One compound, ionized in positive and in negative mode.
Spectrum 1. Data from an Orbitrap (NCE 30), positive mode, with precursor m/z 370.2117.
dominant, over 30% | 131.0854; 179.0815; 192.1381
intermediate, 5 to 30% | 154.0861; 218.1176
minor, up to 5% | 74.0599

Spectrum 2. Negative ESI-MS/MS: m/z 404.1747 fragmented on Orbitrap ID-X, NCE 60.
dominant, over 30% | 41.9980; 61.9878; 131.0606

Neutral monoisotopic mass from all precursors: 369.2044 from 370.2117 as [M+H]+, 369.2053 from 404.1747 as [M+Cl]-.
Q: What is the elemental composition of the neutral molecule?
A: C21H27N3O3
Q: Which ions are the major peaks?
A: from the [M+Cl]- precursor, 41.9980 CNO-
Q: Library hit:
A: 2-(2-phenylethyl)-N-[(4,5,6,7-tetrahydro-1,2-benzoxazol-3-yl)methyl]morpholine-4-carboxamide
Q: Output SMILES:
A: O=C(NCc1noc2c1CCCC2)N1CCOC(CCc2ccccc2)C1
